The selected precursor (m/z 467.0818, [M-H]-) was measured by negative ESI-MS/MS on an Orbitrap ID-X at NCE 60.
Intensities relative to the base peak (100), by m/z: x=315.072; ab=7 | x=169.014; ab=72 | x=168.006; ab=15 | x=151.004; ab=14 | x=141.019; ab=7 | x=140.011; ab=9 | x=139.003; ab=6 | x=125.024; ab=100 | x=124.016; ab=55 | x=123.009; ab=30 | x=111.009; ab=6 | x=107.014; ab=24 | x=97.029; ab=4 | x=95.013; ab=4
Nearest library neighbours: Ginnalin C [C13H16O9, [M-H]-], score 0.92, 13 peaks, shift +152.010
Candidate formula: C20H20O13
Label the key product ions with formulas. 169.014 C7H5O5-; 168.006 C7H4O5-; 151.004 C7H3O4-; 140.011 C6H4O4-; 125.024 C6H5O3-; 124.016 C6H4O3-; 123.009 C6H3O3-; 107.014 C6H3O2-
Notable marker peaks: 169.014 = gallate
What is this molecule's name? Ginnalin a
Structural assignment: O=C(OCC1OCC(OC(=O)c2cc(O)c(O)c(O)c2)C(O)C1O)c1cc(O)c(O)c(O)c1
From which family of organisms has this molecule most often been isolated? Sapindaceae
